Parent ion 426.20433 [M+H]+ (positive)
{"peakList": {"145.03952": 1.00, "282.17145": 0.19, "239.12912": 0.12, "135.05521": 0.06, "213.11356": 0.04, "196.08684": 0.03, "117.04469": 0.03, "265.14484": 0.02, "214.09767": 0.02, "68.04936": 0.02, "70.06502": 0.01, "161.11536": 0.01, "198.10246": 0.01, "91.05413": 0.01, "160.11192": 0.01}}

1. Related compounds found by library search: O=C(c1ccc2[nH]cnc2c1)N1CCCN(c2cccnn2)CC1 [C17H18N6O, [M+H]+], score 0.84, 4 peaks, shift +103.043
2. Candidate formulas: C18H28ClF4N5 (+0.3 ppm), C24H23N7O (+1.5 ppm), C24H31N3S2 (+2.6 ppm), C17H33Cl2F4N3 (-4.0 ppm); 59 CHNOPSFCl formulas within 5 ppm
3. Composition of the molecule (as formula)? C24H23N7O
4. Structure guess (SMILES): N1(c2nc(-c3ccccn3)nc3c2CCC3)CCN(C(=O)c2ccc3nc[nH]c3c2)CC1
5. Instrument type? Orbitrap ID-X
6. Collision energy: 60% (normalized)
